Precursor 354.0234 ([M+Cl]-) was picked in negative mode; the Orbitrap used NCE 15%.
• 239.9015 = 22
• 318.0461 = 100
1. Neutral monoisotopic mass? 319.0546
2. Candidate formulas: C15H14ClN3OS (-1.9 ppm), C9H13ClF3N3O4 (-2.1 ppm), C12H14FNO6S (+4.4 ppm); 35 CHNOPSFCl formulas within 5 ppm
3. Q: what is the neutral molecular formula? C15H14ClN3OS
4. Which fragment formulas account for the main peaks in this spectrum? 318.0461 C15H13ClN3OS-
5. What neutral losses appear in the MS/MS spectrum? ClH (hydrogen chloride) to 318.0461
6. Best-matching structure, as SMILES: OC(CCNc1ncnc2ccc(Cl)cc12)c1ccsc1
